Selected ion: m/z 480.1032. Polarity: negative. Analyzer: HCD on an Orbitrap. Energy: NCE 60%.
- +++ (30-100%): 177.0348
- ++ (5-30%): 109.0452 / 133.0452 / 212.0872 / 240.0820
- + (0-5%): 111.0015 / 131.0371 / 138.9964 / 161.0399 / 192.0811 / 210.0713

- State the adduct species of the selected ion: [M-H]-
- Formula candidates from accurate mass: C24H20FN3O5S (-0.6 ppm), C15H28FNO11S2 (+3.5 ppm), C24H17F2N3O6 (+4.0 ppm); 193 CHNOPSFCl formulas within 5 ppm
- Based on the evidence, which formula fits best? C24H20FN3O5S
- Annotated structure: CCOC(=O)c1sc(N2C(=O)C(=O)C(=C(O)c3ccc(C)c(F)c3)C2c2cccnc2)nc1C
